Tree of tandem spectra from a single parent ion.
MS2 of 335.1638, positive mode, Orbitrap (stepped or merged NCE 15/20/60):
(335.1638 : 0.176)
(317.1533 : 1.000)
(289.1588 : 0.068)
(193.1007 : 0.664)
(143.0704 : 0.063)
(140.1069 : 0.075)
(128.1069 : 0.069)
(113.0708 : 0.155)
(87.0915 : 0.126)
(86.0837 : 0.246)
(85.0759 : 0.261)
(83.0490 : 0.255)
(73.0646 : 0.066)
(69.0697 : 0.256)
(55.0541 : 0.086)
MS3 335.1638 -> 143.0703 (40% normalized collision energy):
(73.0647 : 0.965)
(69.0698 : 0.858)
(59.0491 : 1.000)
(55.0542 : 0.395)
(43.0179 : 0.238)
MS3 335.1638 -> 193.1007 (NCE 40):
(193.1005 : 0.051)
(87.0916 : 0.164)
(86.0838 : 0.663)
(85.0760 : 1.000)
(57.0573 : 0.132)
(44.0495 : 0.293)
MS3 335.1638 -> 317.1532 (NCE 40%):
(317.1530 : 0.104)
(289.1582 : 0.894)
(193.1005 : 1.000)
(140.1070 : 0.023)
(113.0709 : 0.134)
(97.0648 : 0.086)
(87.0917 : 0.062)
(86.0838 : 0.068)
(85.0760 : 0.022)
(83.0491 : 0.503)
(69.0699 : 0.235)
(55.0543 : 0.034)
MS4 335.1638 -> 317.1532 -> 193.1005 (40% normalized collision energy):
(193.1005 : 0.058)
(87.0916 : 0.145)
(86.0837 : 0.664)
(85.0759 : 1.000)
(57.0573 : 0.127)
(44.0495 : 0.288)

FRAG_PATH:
C14H27N2O5S+ -(C7H16N2O2S)-> C7H11O3+
C14H27N2O5S+ -(C7H10O3)-> C7H17N2O2S+
C14H27N2O5S+ -(H2O)-> C14H25N2O4S+ -(C7H8O2)-> C7H17N2O2S+
1. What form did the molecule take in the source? [M+H]+
2. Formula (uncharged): C14H26N2O5S
3. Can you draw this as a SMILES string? CCCS(=O)(=O)N1CCN(C(=O)CC(C)(C)CC(=O)O)CC1
